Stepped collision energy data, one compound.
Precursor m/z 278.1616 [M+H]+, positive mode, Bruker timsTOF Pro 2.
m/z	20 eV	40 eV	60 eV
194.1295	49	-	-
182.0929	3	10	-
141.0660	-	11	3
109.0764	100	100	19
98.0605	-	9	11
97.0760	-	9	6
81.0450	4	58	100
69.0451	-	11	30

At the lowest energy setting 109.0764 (C6H9N2+) is the base peak; at the highest, 81.0450 (C4H5N2+) is.
formula	C13H19N5O2
smiles	CCn1nccc1CN1CCOCC1c1nc(C)no1
name	4-[(1-ethyl-1H-pyrazol-5-yl)methyl]-3-(3-methyl-1,2,4-oxadiazol-5-yl)morpholine
